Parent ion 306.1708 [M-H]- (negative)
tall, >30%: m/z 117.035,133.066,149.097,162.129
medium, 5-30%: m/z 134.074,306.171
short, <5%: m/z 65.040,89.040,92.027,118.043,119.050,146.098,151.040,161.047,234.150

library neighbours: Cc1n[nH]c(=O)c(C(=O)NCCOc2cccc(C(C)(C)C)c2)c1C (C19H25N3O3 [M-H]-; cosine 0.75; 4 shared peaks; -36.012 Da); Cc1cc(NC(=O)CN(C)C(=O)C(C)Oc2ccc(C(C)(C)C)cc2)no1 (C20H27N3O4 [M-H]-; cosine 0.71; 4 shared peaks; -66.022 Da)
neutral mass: 307.1784
formula: C17H25NO4
precursor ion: C17H24NO4-
smiles: CC(Oc1cccc(C(C)(C)C)c1)C(=O)N(C)CCC(=O)O
instrument: Orbitrap ID-X, MSn scans merged into one pseudo-MS2
collision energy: stepped or merged NCE 20/30/40/60
